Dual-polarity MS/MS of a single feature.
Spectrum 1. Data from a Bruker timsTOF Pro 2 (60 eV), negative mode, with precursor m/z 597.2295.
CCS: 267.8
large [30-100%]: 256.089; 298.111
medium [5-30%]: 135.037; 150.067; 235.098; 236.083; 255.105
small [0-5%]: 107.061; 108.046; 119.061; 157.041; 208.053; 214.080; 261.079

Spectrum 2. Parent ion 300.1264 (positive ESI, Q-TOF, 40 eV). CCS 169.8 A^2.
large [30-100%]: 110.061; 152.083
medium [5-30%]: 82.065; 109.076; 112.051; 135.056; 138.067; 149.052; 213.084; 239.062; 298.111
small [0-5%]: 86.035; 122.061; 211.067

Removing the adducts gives 299.1184 from 597.2295 as [2M-H]-, 299.1191 from 300.1264 as [M+H]+.
- Top-ranked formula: C15H14FN5O
- Fragmentation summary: from the [M+H]+ precursor, 239.062 C14H8FN2O+; 152.083 C7H10N3O+; 149.052 C8H6FN2+; 135.056 C7H7N2O+; 109.076 C6H9N2+
- Structure, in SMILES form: N#Cc1ccc(N2CCC(c3cc(O)nc(N)n3)C2)c(F)c1
